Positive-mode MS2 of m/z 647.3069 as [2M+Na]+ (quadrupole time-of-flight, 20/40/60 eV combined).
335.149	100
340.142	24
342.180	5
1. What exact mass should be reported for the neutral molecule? 312.1586
2. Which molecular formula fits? C17H20N4O2
